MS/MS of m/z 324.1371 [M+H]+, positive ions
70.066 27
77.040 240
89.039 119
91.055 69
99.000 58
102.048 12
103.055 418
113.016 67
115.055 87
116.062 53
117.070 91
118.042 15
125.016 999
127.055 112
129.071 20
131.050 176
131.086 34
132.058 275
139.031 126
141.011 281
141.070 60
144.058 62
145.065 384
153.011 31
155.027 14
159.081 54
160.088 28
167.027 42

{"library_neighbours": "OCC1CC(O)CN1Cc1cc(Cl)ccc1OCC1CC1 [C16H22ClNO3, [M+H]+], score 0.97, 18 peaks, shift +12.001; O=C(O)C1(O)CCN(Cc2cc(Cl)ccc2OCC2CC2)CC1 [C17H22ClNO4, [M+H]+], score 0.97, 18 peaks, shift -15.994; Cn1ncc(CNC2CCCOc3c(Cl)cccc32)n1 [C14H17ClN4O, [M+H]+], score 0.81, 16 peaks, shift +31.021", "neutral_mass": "323.1288", "candidate_formulas": "C17H22ClNO3 (+3.1 ppm), C23H17NO (-3.7 ppm), C15H18FN3O4 (+5.2 ppm), C12H19F6NO2 (-6.7 ppm), C14H26ClNO3S (-7.3 ppm); 42 CHNOPSFCl formulas within 10 ppm", "formula": "C17H22ClNO3", "fragments": "145.065 C10H9O+; 141.011 C7H6ClO+; 131.050 C9H7O+; 125.016 C7H6Cl+; 77.040 C6H5+", "smiles": "O=C(O)CC1CCCN1Cc1cc(Cl)ccc1OCC1CC1", "instrument": "Bruker timsTOF Pro 2", "collision_energy": "60 eV", "ccs": "172.4"}
